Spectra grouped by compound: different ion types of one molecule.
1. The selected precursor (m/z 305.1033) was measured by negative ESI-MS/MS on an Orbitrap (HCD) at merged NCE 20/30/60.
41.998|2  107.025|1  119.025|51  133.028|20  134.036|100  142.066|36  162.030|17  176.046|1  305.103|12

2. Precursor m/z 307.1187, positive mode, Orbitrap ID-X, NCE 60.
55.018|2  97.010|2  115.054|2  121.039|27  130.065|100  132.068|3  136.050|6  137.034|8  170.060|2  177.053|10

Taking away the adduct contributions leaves 306.1106 from 305.1033 as [M-H]-; 306.1114 from 307.1187 as [M+H]+.
Q: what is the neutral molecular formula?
C17H14N4O2
Which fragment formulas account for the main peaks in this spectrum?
from the [M+H]+ precursor, 177.053 C8H7N3O2+; 136.050 C6H6N3O+; 130.065 C9H8N+
Identified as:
5-{5-[2-(1H-INDOL-3-YL)ETHYL]-1,2,4-OXADIAZOL-3-YL}-1,2-DIHYDROPYRIDIN-2-ONE
Please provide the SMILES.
O=c1ccc(-c2noc(CCc3c[nH]c4ccccc34)n2)c[nH]1
